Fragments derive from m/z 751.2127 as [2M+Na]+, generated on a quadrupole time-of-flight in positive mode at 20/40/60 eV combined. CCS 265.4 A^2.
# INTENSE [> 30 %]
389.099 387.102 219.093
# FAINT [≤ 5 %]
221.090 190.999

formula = C17H21ClN4OS
fragments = 219.093 C10H16N2NaS+
smiles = CCc1csc(C2CCCN(C(=O)NCc3ccc(Cl)cn3)C2)n1
